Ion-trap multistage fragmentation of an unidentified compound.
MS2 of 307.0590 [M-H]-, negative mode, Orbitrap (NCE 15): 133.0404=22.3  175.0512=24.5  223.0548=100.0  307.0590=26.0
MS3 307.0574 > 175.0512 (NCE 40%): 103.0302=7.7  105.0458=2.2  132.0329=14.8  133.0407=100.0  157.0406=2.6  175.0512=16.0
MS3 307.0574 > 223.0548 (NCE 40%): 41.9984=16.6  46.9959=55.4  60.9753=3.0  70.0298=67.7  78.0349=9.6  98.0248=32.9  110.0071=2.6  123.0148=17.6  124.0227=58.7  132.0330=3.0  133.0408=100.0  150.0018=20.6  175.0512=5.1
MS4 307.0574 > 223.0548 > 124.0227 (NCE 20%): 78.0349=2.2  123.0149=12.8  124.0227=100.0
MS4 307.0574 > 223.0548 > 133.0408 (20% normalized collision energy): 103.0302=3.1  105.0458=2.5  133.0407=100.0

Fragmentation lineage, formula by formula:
C14H15N2O2S2- -(C5H8S2)-> C9H7N2O2-
C14H15N2O2S2- -(C4H4S)-> C10H11N2O2S- -(C4H5NO2)-> C6H6NS-
C14H15N2O2S2- -(C4H4S)-> C10H11N2O2S- -(C3H6OS)-> C7H5N2O-
Q: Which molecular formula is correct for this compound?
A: C14H16N2O2S2
Q: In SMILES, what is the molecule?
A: CSc1ncccc1C(=O)NCC(C)(O)c1cccs1
